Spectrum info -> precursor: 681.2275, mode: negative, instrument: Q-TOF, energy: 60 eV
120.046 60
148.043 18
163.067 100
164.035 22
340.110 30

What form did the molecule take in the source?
[2M-H]-
Assigned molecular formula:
C18H16FN3O3
Interpreted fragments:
164.035 C8H6NO3-, 163.067 C9H8FN2-, 120.046 C7H6NO-
functional_groups:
carboxylic acid; amide; benzene ring; imidazole; aryl fluoride
SMILES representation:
C(=O)(NCCc1nc2c(F)cccc2n1C)c1cccc(C(=O)O)c1
